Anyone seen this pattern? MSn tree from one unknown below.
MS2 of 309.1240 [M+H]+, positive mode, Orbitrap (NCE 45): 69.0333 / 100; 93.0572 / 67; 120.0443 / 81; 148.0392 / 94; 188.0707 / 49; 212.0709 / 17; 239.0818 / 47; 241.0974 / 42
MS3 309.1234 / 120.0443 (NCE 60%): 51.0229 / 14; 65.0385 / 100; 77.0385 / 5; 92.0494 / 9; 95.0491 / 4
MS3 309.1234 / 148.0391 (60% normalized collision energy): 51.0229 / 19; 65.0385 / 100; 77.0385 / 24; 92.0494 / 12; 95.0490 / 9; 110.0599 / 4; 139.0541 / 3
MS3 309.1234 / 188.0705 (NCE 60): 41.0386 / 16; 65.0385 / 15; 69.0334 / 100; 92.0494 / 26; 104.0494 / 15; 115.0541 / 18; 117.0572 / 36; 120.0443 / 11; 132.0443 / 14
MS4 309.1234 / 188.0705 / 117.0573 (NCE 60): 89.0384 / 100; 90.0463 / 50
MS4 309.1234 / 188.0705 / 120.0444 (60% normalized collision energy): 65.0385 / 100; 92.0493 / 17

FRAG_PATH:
C18H17N2O3+, minus C11H11NO2 gives C7H6NO+
C18H17N2O3+, minus C10H11NO gives C8H6NO2+
C18H17N2O3+, minus C7H7NO gives C11H10NO2+, minus C3H3O2 gives C8H7N+
C18H17N2O3+, minus C7H7NO gives C11H10NO2+, minus C4H4O gives C7H6NO+
Formula	C18H16N2O3
Smiles	c1(NC(=O)C2CC2)ccc2c(c1)C(=O)Nc1cc(C)ccc1O2
